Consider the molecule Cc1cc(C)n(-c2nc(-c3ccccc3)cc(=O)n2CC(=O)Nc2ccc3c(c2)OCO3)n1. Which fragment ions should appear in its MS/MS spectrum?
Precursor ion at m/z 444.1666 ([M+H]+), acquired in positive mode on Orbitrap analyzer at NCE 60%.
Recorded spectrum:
Mz 65.0384 Int 4.3 C5H5+
Mz 69.0082 Int 3.8
Mz 79.0541 Int 2.8 C6H7+
Mz 80.0129 Int 2.0
Mz 92.0492 Int 37.7 C6H6N+
Mz 97.0758 Int 76.4 C5H9N2+
Mz 103.0540 Int 10.5
Mz 105.0333 Int 2.5 C7H5O+
Mz 109.0758 Int 100.0
Mz 120.0442 Int 26.5 C7H6NO+
Mz 148.0390 Int 25.3 C8H6NO2+
Mz 150.0546 Int 3.7 C8H8NO2+
Mz 171.0552 Int 57.9 C10H7N2O+
Mz 249.1135 Int 5.0 C15H13N4+
Mz 267.1238 Int 60.7 C15H15N4O+
Mz 279.1245 Int 6.0 C16H15N4O+
